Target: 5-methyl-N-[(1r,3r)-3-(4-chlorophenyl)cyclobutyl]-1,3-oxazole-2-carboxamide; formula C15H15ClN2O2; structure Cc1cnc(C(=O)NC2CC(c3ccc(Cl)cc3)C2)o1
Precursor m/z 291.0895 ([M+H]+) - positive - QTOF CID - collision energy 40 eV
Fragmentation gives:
mz:165.048 ab:14 = C10H10Cl+,
mz:150.024 ab:4 = C9H7Cl+,
mz:137.017 ab:3 = C8H6Cl+,
mz:130.079 ab:100 = C10H10+,
mz:129.071 ab:65 = C10H9+,
mz:128.063 ab:23 = C10H8+,
mz:127.055 ab:8 = C10H7+,
mz:125.016 ab:53 = C7H6Cl+,
mz:115.055 ab:20 = C9H7+,
mz:110.025 ab:8 = C5H4NO2+,
mz:84.045 ab:5 = C4H6NO+
CCS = 178.4
